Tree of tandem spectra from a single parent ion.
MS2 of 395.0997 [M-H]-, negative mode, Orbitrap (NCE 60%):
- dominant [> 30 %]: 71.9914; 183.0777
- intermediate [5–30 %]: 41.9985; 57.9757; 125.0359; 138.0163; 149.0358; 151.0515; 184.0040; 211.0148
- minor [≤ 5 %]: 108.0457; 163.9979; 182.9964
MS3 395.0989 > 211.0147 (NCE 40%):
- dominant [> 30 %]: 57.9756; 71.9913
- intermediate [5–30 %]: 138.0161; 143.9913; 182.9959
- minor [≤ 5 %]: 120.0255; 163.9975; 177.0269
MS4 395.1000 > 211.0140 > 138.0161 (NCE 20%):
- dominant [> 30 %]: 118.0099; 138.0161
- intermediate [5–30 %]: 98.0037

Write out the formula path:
C17H17F2N4O3S- -(C8H12N2O3)-> C9H5F2N2S-
1. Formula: C17H18F2N4O3S
2. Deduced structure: COC1CC(C(N)=O)N(CC(=O)Nc2nc(-c3ccc(F)c(F)c3)cs2)C1
